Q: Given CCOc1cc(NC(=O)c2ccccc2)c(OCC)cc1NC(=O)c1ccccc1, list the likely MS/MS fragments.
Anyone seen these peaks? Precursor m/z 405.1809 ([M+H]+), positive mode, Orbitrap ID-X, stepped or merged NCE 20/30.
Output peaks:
Large, >30%:
105.033
Medium, 5-30%:
283.144, 300.147, 405.180
Small, <5%:
95.049, 179.081, 254.105
